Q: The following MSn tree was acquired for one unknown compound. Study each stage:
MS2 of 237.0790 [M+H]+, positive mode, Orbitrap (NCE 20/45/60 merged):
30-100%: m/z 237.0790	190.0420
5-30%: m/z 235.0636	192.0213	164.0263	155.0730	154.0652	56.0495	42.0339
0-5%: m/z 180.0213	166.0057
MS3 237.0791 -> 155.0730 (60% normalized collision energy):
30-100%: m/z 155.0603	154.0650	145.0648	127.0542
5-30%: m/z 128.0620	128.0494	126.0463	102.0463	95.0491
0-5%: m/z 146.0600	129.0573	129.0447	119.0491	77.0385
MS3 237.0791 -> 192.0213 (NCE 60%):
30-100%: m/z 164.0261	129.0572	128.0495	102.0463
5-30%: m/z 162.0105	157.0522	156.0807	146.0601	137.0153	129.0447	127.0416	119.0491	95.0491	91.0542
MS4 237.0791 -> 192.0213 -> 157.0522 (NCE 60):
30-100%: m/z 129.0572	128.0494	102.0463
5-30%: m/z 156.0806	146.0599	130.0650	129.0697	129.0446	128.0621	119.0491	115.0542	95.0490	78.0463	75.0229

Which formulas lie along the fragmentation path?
C12H14ClN2O+ -(CH5ClNO)-> C11H9N+
C12H14ClN2O+ -(C2H7N)-> C10H7ClNO+ -(Cl)-> C10H7NO+
FORMULA	C12H13ClN2O
SMILES	N1C(=O)C2(CCNCC2)c2ccc(Cl)cc21
